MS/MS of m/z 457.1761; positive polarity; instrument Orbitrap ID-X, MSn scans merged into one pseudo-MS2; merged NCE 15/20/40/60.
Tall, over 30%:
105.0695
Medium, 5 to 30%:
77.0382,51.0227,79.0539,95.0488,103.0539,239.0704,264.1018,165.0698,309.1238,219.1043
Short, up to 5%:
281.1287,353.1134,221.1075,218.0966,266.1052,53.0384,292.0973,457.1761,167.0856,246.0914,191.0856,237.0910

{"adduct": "[M+H]+", "formula": "C27H24N2O5", "fragments": "264.1018 C17H14NO2+, 105.0695 C8H9+, 103.0539 C8H7+, 79.0539 C6H7+, 77.0382 C6H5+", "class": "Benzenoids > Benzene and substituted derivatives > Biphenyls and derivatives", "smiles": "CC(OC(=O)Nc1c(C)noc1-c1ccc(-c2ccc(CC(=O)O)cc2)cc1)c1ccccc1"}
